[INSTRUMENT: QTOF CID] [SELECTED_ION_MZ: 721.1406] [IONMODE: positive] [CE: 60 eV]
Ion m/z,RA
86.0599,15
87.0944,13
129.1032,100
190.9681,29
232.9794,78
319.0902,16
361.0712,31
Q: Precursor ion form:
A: [2M+H]+
Q: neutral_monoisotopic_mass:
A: 360.0659
Q: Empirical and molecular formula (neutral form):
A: C13H17ClN4O4S
Q: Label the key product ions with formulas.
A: 129.1032 C6H13N2O+; 86.0599 C4H8NO+
Q: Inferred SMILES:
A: CC(=O)N1CCN(C(=O)CCNC(=O)c2snc(O)c2Cl)CC1
